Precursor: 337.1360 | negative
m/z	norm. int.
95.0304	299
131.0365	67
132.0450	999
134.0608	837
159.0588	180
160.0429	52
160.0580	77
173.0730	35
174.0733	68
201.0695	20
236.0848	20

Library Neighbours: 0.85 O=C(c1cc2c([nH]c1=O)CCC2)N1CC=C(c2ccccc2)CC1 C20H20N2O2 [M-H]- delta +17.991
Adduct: [M-H]-
Formula: C20H19FN2O2
Precursor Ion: C20H18FN2O2-
Rdbe: 12
Groups: amide; benzene ring; pyridine; aryl fluoride
Smiles: O=C(c1cc2c([nH]c1=O)CCC2)N1CC=C(c2ccc(F)cc2)CC1
Instrument: Bruker timsTOF Pro 2
Collision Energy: 60 eV
Ccs: 189.5
